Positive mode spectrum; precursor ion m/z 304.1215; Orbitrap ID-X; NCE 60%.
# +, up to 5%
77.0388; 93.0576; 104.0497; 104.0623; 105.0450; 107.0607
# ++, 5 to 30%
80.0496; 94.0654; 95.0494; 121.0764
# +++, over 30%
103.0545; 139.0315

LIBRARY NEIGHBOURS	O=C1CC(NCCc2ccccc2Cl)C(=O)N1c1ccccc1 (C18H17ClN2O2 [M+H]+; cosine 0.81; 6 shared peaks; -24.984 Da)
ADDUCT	[M+H]+
CANDIDATE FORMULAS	C13H21NO5S (+0.6 ppm), C16H18ClN3O (+1.3 ppm), C15H18N3O2P (+1.8 ppm), C14H23ClNO2P (-4.2 ppm); 17 CHNOPSFCl formulas within 5 ppm
FORMULA	C16H18ClN3O
SMILES	Cn1cc(C2CC2C(=O)NCCc2ccc(Cl)cc2)cn1
